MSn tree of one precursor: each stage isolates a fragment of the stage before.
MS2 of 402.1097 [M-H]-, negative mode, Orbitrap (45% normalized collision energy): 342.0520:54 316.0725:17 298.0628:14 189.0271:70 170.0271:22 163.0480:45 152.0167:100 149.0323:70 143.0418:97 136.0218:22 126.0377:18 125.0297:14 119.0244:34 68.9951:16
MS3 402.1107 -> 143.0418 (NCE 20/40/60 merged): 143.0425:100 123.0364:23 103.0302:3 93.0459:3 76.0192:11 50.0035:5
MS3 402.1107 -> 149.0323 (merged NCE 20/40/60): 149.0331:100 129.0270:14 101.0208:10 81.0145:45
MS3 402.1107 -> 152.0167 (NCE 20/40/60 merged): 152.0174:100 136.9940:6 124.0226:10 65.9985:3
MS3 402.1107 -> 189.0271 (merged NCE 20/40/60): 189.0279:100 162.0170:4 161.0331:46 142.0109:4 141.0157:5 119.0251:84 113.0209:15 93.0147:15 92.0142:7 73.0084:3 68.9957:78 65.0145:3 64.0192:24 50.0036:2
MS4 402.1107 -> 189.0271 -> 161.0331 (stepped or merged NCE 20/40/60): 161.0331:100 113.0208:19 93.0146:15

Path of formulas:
C17H19F3N3O3S- -(C11H14FNO3S)-> C6H5F2N2-
C17H19F3N3O3S- -(C12H15NO3S)-> C5H4F3N2-
FORMULA: C17H20F3N3O3S
SMILES: Cc1sc(NC(=O)Cn2nc(C(F)(F)F)cc2C)c(C(=O)OC(C)C)c1C
